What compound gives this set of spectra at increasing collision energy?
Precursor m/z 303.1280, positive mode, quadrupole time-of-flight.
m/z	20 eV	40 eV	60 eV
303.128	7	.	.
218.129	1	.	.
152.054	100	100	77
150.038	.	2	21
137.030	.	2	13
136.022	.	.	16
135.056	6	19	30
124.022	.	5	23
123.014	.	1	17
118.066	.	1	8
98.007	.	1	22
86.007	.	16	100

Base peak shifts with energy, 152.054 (C8H10NS+) first, then 86.007 (C3H4NS+) at the top of the ramp.
Adduct: [M+H]+
Fragments: 152.054 C8H10NS+; 150.038 C8H8NS+; 137.030 C7H7NS+; 136.022 C7H6NS+; 135.056 C7H7N2O+; 124.022 C6H6NS+; 123.014 C6H5NS+; 98.007 C4H4NS+
Formula: C15H18N4OS
Smiles: C1(c2cc(C(=O)NC3(c4nccs4)CCCC3)n[nH]2)CC1
Name: 5-cyclopropyl-N-[1-(1,3-thiazol-2-yl)cyclopentyl]-1H-pyrazole-3-carboxamide
